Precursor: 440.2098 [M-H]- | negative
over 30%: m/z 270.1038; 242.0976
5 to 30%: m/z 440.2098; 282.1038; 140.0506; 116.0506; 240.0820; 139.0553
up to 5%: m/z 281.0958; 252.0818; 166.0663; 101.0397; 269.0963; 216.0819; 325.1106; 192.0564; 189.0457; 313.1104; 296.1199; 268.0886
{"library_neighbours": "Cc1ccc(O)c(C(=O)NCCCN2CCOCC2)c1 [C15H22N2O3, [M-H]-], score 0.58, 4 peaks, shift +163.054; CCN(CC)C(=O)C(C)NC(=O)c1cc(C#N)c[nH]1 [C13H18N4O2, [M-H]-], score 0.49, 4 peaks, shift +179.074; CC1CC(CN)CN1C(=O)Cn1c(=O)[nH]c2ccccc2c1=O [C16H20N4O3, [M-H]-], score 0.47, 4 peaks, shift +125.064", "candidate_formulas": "C23H28FN5O3 (-1.2 ppm), C26H27N5O2 (+1.4 ppm), C17H33ClF5N3O2 (-2.4 ppm), C16H33F2N7OS2 (+3.3 ppm), C13H29ClF5N9 (+3.7 ppm); 53 CHNOPSFCl formulas within 5 ppm", "formula": "C26H27N5O2", "precursor_ion": "C26H26N5O2-", "rdbe": "16", "smiles": "O=C(NCCCN1CCOCC1)c1cc(-c2ccccc2)nc2n[nH]c(-c3ccccc3)c12", "name": "N-[3-(MORPHOLIN-4-YL)PROPYL]-3,6-DIPHENYL-2H-PYRAZOLO[3,4-B]PYRIDINE-4-CARBOXAMIDE", "instrument": "Orbitrap ID-X, MSn scans merged into one pseudo-MS2", "collision_energy": "merged NCE 20/40/60/75"}
